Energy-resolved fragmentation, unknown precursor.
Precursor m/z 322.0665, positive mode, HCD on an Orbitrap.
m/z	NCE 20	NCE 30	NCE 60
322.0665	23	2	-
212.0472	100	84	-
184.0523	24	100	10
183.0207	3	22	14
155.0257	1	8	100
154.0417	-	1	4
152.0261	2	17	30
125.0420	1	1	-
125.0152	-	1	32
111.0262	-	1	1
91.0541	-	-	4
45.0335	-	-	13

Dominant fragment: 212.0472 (C10H11ClNO2+) at low energy, 155.0257 (C8H8ClO+) at high energy.
1. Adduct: [M+H]+
2. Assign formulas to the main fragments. 212.0472 C10H11ClNO2+; 184.0523 C9H11ClNO+; 183.0207 C9H8ClO2+; 155.0257 C8H8ClO+; 152.0261 C8H7ClN+; 125.0152 C7H6Cl+; 45.0335 C2H5O+
3. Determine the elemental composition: C16H16ClNO2S
4. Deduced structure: COC(=O)C(c1ccccc1Cl)N1CCc2ccsc2C1
